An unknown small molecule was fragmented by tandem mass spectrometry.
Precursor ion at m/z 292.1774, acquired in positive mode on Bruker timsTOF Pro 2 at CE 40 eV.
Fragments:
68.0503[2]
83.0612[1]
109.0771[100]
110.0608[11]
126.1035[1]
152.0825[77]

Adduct [M+H]+ -> M = 292.1774 - 1.0073 = 291.1701 Da
9 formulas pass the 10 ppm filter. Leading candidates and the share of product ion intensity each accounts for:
C11H22FN5O3 -1.9 ppm, 100%
C14H21N5O2 +2.1 ppm, 100%
C12H26N3O3P -3.6 ppm, 60%
C9H22ClN9 +5.0 ppm, 94%
C11H25N5O2S -9.5 ppm, 60%
Coverage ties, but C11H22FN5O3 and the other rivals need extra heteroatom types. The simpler C14H21N5O2 is right (+2.1 ppm; RDBE 7).
Fragment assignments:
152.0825 C7H10N3O+, loss of C7H12N2O
110.0608 C6H8NO+, loss of C8H14N4O
109.0771 C6H9N2+, loss of C8H13N3O2
The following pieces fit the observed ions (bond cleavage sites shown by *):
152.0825 *C(=O)NCCc1cnn(C)c1
110.0608 *Cc1c(C)noc1C
109.0771 *CCc1cnn(C)c1
The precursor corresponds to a C14H21N5O2 species with structure Cc1noc(C)c1CN(C)C(=O)NCCc1cnn(C)c1.
